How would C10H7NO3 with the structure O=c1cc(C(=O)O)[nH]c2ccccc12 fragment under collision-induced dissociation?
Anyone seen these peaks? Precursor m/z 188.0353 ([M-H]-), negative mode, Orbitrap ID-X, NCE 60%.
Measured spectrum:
144.045 100 C9H6NO-
65.998 11
116.050 9 C8H6N-
102.035 8
41.003 5
